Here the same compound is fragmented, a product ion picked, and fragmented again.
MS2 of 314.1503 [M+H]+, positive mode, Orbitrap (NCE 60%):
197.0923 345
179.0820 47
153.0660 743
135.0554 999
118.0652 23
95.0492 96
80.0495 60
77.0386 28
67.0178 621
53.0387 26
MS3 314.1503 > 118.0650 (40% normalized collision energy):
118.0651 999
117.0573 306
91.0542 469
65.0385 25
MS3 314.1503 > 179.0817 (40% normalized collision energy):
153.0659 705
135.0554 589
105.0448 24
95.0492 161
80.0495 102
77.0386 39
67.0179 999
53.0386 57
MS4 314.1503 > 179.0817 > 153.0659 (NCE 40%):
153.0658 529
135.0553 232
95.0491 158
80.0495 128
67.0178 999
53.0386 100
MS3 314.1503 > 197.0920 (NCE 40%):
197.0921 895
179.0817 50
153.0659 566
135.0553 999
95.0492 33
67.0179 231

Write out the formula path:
C17H20N3O3+ -(C9H12N2O3)-> C8H8N+
C17H20N3O3+ -(C8H9NO)-> C9H11N2O2+ -(C2H2)-> C7H9N2O2+
Question: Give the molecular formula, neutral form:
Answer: C17H19N3O3
Question: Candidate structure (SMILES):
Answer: CC1Cc2c(C(=O)N3Cc4ccccc4CO3)n[nH]c2C(C)O1
